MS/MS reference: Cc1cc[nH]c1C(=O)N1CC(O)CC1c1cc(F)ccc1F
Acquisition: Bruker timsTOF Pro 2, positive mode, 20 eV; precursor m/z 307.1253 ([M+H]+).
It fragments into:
(307.1266 | 1.00) = C16H17F2N2O2+ / (200.0895 | 0.63) = C10H12F2NO+ / (108.0453 | 0.36) / (182.0789 | 0.17) = C10H10F2N+ / (165.0522 | 0.06) = C10H7F2+ / (86.0243 | 0.06) = C3H4NO2+ / (141.0522 | 0.06) = C8H7F2+ / (226.0684 | 0.05) = C11H10F2NO2+ / (289.1158 | 0.02) = C16H15F2N2O+
